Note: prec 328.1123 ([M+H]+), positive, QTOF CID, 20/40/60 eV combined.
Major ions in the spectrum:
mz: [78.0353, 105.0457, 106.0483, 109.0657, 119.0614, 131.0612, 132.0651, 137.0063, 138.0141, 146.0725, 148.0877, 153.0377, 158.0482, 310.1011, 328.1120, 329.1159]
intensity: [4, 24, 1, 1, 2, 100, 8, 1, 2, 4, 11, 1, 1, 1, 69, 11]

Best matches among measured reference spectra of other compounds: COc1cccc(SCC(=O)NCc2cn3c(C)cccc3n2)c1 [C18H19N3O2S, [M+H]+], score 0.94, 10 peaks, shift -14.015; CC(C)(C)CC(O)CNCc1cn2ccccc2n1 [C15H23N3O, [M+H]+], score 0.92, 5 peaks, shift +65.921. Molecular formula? C17H17N3O2S. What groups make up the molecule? amide, methoxy, thioether, benzene ring, pyridine, imidazole. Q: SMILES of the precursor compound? COc1cccc(SCC(=O)NCc2cn3ccccc3n2)c1.
